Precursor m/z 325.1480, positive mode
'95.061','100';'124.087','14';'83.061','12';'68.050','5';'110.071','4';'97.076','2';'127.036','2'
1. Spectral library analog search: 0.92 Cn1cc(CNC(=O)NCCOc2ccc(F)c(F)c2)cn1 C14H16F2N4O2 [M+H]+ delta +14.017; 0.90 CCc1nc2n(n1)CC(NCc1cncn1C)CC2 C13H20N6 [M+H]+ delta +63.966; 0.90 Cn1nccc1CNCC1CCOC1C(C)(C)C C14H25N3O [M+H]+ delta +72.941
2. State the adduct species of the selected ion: [M+H]+
3. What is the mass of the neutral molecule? 324.1398
4. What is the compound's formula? C15H18F2N4O2
5. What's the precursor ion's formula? C15H19F2N4O2+
6. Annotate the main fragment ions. 124.087 C6H10N3+; 110.071 C5H8N3+; 95.061 C5H7N2+; 83.061 C4H7N2+
7. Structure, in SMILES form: CN(Cc1cnn(C)c1)C(=O)NCCOc1ccc(F)c(F)c1
8. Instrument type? Bruker timsTOF Pro 2
9. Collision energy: 60 eV
10. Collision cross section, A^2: 164.5
